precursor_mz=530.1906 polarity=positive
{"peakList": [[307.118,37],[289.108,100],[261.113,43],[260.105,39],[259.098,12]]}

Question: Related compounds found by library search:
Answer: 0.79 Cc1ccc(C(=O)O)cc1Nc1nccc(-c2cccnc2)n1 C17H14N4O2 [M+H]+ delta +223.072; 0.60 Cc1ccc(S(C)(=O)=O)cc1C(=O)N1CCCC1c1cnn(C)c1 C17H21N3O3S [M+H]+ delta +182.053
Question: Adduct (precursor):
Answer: [M+H]+
Question: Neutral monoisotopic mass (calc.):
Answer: 529.1838
Question: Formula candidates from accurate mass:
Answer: C18H29F2N5O11 (+0.3 ppm), C26H27N9S2 (+0.5 ppm), C28H22F3N7O (-0.9 ppm), C27H30Cl2FN5O (+4.1 ppm); 216 CHNOPSFCl formulas within 5 ppm
Question: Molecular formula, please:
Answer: C28H22F3N7O
Question: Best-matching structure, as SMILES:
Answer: Cc1cn(-c2cc(NC(=O)c3ccc(C)c(Nc4nccc(-c5cccnc5)n4)c3)cc(C(F)(F)F)c2)cn1
Question: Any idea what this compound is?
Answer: Nilotinib
Question: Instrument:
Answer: Orbitrap ID-X
Question: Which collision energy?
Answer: NCE 45%
